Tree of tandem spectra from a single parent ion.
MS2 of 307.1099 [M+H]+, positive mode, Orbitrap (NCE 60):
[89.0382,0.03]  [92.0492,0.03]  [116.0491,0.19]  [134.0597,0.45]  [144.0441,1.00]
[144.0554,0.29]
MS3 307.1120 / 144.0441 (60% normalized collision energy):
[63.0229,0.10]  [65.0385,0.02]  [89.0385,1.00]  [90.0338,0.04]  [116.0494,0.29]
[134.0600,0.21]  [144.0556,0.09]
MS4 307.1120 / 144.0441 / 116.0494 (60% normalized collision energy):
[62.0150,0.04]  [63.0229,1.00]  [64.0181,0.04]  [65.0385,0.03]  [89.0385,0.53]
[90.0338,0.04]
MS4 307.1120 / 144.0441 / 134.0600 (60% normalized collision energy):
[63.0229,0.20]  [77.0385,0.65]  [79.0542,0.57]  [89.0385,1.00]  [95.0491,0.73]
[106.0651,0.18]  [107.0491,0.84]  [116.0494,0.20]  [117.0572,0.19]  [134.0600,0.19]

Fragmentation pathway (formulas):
C15H19N2O3S+, minus C6H13NO2S gives C9H6NO+, minus CO gives C8H6N+
1. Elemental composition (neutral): C15H18N2O3S
2. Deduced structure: c1cc2cc[nH]c2cc1C(=O)N1CCCC(S(C)(=O)=O)C1
